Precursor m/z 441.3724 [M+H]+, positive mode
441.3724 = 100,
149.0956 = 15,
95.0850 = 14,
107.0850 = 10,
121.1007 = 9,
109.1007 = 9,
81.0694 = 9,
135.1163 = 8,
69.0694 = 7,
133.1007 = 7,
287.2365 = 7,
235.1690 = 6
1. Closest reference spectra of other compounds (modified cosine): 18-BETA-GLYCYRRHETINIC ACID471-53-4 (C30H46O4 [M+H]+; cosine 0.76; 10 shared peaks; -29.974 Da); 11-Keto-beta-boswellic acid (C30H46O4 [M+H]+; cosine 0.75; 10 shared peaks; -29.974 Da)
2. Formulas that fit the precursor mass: C20H46F2N6O2 (+0.2 ppm), C30H48O2 (-0.7 ppm), C25H49ClN4 (+1.2 ppm), C23H48N6S (-2.3 ppm), C28H47F3 (+4.9 ppm); 8 CHNOPSFCl formulas within 5 ppm
3. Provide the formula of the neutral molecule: C30H48O2
4. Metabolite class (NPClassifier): Terpenoids; Triterpenoids; Ursane and Taraxastane triterpenoids
5. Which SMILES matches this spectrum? CC1CCC2(C)CCC3(C)C(=CC(=O)C4C5(C)CCC(O)C(C)(C)C5CCC43C)C2C1C
6. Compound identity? neoilexonol
7. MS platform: Orbitrap ID-X
8. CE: NCE 20/45/60 merged
